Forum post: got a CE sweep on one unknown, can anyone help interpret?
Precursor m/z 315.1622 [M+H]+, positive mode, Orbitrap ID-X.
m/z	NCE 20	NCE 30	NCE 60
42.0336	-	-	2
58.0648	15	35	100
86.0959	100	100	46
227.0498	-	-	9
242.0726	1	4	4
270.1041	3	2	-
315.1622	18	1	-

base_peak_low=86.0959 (C5H12N+); base_peak_high=58.0648 (C3H8N+)
{"formula": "C19H23ClN2", "smiles": "CN(C)CCCN1c2ccccc2CCc2ccc(Cl)cc21", "name": "clomipramine"}
